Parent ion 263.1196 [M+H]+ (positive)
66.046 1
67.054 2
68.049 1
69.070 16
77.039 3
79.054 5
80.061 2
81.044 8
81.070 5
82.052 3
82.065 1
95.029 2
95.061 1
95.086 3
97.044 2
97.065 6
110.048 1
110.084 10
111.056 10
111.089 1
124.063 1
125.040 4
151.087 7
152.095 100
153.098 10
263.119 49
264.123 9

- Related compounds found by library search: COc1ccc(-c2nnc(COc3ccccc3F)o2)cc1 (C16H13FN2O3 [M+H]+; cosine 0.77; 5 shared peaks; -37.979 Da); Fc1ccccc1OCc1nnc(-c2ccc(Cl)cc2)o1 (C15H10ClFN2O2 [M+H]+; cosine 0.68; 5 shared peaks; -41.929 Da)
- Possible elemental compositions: C7H15FN8S (-0.5 ppm), C14H15FN2O2 (+2.2 ppm), C11H19ClF4 (+4.5 ppm), C9H16ClFN6 (+5.4 ppm); 17 CHNOPSFCl formulas within 10 ppm
- What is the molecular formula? C14H15FN2O2
- Fragment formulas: 152.095 C8H12N2O+, 151.087 C8H11N2O+, 111.056 C5H7N2O+, 110.084 C6H10N2+, 81.070 C6H9+, 81.044 C4H5N2+, 79.054 C6H7+, 69.070 C5H9+
- Which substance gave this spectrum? 2-cyclopentyl-5-[(2-fluorophenoxy)methyl]-1,3,4-oxadiazole
- Deduced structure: Fc1ccccc1OCc1nnc(C2CCCC2)o1
- MS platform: Bruker timsTOF Pro 2
- Collision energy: 20/40/60 eV combined
- CCS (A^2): 160.8
